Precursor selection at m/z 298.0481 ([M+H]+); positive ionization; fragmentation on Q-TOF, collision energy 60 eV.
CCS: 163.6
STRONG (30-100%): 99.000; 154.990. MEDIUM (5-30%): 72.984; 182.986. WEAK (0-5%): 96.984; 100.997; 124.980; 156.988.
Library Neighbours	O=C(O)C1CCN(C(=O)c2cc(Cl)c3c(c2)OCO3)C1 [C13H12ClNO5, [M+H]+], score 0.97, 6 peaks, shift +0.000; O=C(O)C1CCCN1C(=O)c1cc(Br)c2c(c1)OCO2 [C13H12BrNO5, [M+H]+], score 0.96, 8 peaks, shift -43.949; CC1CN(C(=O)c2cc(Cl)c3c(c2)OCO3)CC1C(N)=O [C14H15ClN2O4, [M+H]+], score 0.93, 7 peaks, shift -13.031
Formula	C13H12ClNO5
Fragments	182.986 C8H4ClO3+, 154.990 C7H4ClO2+, 124.980 C6H2ClO+, 99.000 C5H4Cl+, 96.984 C5H2Cl+
Smiles	C(=O)(c1cc(Cl)c2c(c1)OCO2)N1CCCC1C(=O)O
